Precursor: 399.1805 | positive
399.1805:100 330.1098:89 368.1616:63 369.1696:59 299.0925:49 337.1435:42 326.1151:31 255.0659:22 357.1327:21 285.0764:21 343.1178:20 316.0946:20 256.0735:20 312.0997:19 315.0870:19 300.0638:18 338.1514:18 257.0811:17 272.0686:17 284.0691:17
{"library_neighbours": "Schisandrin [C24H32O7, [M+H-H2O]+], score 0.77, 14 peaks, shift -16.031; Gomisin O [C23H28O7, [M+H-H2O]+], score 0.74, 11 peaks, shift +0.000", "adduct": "[M+H-H2O]+", "neutral_mass": "416.1835", "candidate_formulas": "C23H28O7 (+0.7 ppm), C24H27ClF2N2 (+1.7 ppm), C17H35ClFN2O2PS (+2.0 ppm), C15H26FN8O3P (-2.8 ppm), C15H31F2N4O3PS (+3.7 ppm); 70 CHNOPSFCl formulas within 5 ppm", "formula": "C23H28O7", "smiles": "COc1cc2c(c(OC)c1OC)-c1c(cc3c(c1OC)OCO3)CC(C)C(C)(O)C2", "name": "Schisandrol B", "main_family": "Schisandraceae", "instrument": "Orbitrap ID-X, MSn scans merged into one pseudo-MS2", "collision_energy": "merged NCE 20/30/40/60"}
